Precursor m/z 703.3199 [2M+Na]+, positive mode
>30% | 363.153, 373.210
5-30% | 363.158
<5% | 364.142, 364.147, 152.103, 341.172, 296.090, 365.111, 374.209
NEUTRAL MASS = 340.1648
FORMULA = C17H20N6O2
SMILES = N#Cc1cccnc1-n1cc(NC(=O)N(CCCO)C2CCC2)cn1
INSTRUMENT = Bruker timsTOF Pro 2
COLLISION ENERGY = 20 eV
CCS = 254.0
